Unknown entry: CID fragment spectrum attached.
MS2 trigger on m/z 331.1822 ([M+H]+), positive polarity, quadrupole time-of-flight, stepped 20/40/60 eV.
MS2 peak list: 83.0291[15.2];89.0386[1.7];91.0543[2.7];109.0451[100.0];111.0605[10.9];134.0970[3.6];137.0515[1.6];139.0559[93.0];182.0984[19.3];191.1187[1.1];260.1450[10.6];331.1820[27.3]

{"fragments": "182.0984 C10H13FNO+, 139.0559 C8H8FO+, 111.0605 C7H8F+, 109.0451 C7H6F+, 83.0291 C5H4F+", "diagnostic_ions": "109.0451 = fluorobenzyl; 91.0543 = benzyl/tropylium", "formula": "C19H23FN2O2", "smiles": "Fc1ccc(OC)c(CN(C)CC(=O)Nc2cccc(C)c2C)c1", "name": "N-(2,3-dimethylphenyl)-2-{[(5-fluoro-2-methoxyphenyl)methyl](methyl)amino}acetamide"}
